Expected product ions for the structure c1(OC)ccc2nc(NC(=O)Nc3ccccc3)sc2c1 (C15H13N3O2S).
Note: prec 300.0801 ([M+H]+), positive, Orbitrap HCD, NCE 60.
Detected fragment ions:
big peaks: 166.020 / 181.043. mid-size peaks: 138.025 / 207.023. small peaks: 150.025 / 139.021 / 191.999 / 94.065.
